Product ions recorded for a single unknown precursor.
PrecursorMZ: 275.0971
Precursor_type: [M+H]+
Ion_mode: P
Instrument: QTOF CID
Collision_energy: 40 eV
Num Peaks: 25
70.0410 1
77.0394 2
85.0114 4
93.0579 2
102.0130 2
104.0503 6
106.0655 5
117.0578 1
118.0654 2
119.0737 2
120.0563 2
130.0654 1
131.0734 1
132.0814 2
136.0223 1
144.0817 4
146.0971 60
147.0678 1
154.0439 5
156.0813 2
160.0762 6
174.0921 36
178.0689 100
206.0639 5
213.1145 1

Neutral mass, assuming [M+H]+: 275.0971 - 1.0073 = 274.0898 Da.
Taking C13H14N4OS from the 33 candidates at 10 ppm (+3.6 ppm error, RDBE 9).
Fragment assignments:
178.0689 C10H12NS+, loss of C3H3N3O
174.0921 C11H12NO+, loss of C2H3N3S
160.0762 C10H10NO+, loss of C3H5N3S
146.0971 C10H12N+, loss of C3H3N3OS
104.0503 C7H6N+, loss of C6H9N3OS
Spectrum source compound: O=C1C(Sc2nnc[nH]2)CCCN1c1ccccc1, C13H14N4OS.
